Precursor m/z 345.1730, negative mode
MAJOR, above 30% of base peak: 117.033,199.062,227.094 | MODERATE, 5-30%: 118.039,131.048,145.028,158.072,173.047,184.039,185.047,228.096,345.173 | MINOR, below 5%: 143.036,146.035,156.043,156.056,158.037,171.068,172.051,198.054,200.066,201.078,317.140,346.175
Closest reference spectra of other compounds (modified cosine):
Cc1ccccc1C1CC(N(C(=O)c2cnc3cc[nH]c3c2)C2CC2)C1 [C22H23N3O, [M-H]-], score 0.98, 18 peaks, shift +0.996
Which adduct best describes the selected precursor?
[M-H]-
Candidate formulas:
C10H25ClF2N8O (-1.5 ppm), C13H24ClFN8 (+1.8 ppm), C21H22N4O (+2.6 ppm), C13H26F4N4S (-3.3 ppm), C18H32ClO2P (-7.4 ppm); 43 CHNOPSFCl formulas within 10 ppm
Elemental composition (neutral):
C21H22N4O
Key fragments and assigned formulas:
227.094 C12H11N4O-; 199.062 C10H7N4O-; 185.047 C9H5N4O-; 184.039 C9H4N4O-; 173.047 C8H5N4O-; 172.051 C9H6N3O-; 145.028 C7H3N3O-; 117.033 C8H5O-
What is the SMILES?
N(C(=O)c1cnc2[nH]ncc2c1)(C1CC1)C1CC(c2ccccc2C)C1
Instrument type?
Bruker timsTOF Pro 2
Collision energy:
40 eV
Collision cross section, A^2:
197.0
